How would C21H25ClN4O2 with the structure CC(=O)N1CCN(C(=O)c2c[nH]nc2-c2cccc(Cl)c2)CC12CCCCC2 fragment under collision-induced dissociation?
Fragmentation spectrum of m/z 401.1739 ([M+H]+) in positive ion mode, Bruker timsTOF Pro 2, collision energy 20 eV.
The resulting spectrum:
197.1654[1000]
401.1744[661]
307.0961[388]
205.0166[314]
316.1212[186]
179.1550[138]
103.0869[81]
86.0605[79]
Ion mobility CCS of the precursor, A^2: 193.0
